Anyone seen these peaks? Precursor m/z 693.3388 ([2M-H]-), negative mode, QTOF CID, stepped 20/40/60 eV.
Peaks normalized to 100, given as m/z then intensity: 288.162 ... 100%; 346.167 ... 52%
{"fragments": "346.167 C19H24NO5-; 288.162 C17H22NO3-", "formula": "C19H25NO5", "rdbe": "8", "smiles": "Cc1cc(C(=O)N2CCOC3CCCCC32)cc(C)c1OCC(=O)O"}
